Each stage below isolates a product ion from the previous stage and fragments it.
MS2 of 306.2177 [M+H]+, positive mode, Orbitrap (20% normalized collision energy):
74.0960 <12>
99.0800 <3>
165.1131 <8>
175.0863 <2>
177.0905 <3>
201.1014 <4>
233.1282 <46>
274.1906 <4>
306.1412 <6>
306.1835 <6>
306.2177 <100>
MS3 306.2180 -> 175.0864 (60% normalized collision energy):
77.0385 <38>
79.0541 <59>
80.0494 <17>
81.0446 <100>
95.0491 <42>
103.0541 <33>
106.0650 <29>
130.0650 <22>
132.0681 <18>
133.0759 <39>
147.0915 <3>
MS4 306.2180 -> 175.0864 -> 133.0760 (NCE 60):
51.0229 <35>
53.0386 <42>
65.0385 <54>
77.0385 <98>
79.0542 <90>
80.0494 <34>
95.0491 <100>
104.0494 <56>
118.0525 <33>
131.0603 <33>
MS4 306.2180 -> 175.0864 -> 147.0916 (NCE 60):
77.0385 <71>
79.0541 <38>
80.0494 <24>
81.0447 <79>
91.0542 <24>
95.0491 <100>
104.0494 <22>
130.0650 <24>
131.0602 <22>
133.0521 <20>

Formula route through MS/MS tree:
C17H28N3O2+ -(C7H17NO)-> C10H11N2O+ -(C2H2O)-> C8H9N2+
C17H28N3O2+ -(C7H17NO)-> C10H11N2O+ -(CO)-> C9H11N2+
{"formula": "C17H27N3O2", "smiles": "CCN(CC)C(=O)C1C2CCC1(c1ccnn1CCOC)C2"}
